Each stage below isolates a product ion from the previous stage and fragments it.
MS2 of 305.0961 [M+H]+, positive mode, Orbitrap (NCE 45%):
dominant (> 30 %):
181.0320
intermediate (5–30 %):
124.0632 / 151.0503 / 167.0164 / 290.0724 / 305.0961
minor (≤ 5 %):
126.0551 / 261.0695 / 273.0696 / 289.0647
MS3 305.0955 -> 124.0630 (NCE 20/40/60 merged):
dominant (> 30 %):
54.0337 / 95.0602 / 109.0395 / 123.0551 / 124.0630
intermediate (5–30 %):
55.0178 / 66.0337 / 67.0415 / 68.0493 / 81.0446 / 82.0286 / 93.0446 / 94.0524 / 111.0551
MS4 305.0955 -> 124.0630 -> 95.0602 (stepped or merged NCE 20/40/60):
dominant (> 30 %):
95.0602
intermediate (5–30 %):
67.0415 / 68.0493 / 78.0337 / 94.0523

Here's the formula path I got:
C15H17N2O3S+ -(C9H9O2S)-> C6H8N2O+ -(CHO)-> C5H7N2+
Formula	C15H16N2O3S
Smiles	COc1ccc(NC(=O)c2ccc(SC)cc2OC)cn1
Name	2-methoxy-N-(6-methoxy-3-pyridinyl)-4-(methylsulfanyl)benzamide
